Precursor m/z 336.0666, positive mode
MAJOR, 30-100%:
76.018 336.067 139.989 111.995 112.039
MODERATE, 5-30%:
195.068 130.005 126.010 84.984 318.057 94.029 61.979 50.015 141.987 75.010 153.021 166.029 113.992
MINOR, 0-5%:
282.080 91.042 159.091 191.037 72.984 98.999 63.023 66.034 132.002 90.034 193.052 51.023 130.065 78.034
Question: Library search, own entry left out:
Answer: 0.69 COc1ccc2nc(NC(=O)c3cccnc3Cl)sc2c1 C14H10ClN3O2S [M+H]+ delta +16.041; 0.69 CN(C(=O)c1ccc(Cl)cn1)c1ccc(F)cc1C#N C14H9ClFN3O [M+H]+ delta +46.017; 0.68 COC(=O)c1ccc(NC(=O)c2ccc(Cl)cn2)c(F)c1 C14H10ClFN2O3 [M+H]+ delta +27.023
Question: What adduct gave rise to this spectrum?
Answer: [M+H]+
Question: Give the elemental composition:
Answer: C16H15Cl2N3O
Question: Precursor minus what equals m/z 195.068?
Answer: C6H4ClNO
Question: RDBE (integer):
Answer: 10
Question: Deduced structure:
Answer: O=C(Nc1cccc(Cl)c1N1CCCC1)c1cccnc1Cl
Question: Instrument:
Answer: Orbitrap ID-X, MSn scans merged into one pseudo-MS2
Question: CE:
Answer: NCE 20/40/45/60 merged
